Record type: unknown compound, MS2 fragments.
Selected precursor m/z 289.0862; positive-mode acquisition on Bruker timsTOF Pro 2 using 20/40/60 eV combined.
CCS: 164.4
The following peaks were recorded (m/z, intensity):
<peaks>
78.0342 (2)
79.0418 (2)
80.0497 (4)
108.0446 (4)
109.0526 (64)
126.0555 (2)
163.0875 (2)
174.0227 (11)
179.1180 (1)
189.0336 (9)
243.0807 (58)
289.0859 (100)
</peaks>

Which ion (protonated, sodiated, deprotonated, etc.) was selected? [M+H]+. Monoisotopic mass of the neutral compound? 288.0780. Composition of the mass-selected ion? C11H17N2O5S+. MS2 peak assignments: 243.0807 C10H15N2O3S+; 189.0336 C6H9N2O3S+; 174.0227 C6H8NO3S+; 109.0526 C6H7NO+; 80.0497 C5H6N+. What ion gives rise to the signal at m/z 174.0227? C6H8NO3S+. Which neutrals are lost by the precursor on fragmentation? CH2O2 (formic acid (or H2O + CO)) to 243.0807. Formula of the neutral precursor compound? C11H16N2O5S. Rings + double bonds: 5. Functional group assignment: carboxylic acid, methoxy, sulfonamide, pyridine. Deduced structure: COc1cncc(S(=O)(=O)NC(C(=O)O)C(C)C)c1.
